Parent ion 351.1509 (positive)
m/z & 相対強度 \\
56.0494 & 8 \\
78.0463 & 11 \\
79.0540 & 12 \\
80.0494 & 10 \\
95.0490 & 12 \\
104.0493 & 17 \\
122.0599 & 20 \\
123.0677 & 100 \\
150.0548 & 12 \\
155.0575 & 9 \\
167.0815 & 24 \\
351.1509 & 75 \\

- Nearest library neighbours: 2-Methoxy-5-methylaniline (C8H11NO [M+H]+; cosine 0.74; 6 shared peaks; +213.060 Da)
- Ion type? [M+H]+
- Composition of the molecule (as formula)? C18H20F2N2O3
- Identify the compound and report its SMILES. CCc1cc(C(=O)NC(CC)C(O)c2c(F)cccc2F)cc(=O)[nH]1
- MS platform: Orbitrap ID-X, MSn scans merged into one pseudo-MS2
- Which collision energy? NCE 20/40/45/60 merged
